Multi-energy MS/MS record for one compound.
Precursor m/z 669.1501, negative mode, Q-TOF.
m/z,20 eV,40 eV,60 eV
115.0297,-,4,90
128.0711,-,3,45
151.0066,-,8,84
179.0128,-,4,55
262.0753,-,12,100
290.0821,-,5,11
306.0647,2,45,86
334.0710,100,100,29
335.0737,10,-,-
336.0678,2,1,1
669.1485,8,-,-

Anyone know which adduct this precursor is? [2M-H]-
Identify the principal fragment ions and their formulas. 334.0710 C14H13ClN5O3-; 179.0128 C7H4ClN4-; 128.0711 C6H10NO2-
What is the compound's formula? C14H14ClN5O3
SMILES: O=C(O)C1CCCN(C(=O)c2ccc(-n3cnnn3)cc2Cl)C1
